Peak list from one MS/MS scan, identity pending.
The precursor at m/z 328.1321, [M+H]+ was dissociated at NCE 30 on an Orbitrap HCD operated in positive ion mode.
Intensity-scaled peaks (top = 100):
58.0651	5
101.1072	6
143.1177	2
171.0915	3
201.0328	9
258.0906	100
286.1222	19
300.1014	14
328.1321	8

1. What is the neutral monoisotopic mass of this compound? 327.1253
2. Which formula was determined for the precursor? C14H22N3O4S+
3. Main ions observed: 300.1014 C12H18N3O4S+, 286.1222 C12H20N3O3S+, 258.0906 C10H16N3O3S+, 201.0328 C7H9N2O3S+, 101.1072 C5H13N2+, 58.0651 C3H8N+
4. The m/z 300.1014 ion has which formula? C12H18N3O4S+
5. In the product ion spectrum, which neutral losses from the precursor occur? C2H4 (ethylene) to 300.1014, C2H2O (ketene) to 286.1222
6. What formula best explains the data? C14H21N3O4S
7. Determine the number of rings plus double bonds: 6
8. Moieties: amide; sulfonamide; pyridine
9. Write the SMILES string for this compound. CCOc1ccncc1S(=O)(=O)N1CCCN(C(C)=O)CC1
